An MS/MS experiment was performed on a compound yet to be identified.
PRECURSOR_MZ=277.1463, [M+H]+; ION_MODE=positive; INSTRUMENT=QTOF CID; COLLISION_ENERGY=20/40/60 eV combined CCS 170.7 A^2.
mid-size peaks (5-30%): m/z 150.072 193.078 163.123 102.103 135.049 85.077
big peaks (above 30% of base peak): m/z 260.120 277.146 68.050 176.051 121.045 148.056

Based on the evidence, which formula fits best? C14H17FN4O. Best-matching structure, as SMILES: Cc1ccc(F)c2[nH]c(C(=O)N3CC(N)C(N)C3)cc12.
